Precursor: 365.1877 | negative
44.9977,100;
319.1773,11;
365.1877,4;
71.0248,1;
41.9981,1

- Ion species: [M+HCOO]-
- Molecular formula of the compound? C18H25FN2O2
- Predicted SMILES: CC1(C)CC(NC(=O)NCC2(c3ccc(F)cc3)CC2)CCO1
- Can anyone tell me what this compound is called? 1-(2,2-dimethyloxan-4-yl)-3-{[1-(4-fluorophenyl)cyclopropyl]methyl}urea
- MS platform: Orbitrap ID-X
- CE: NCE 15/20/60 merged
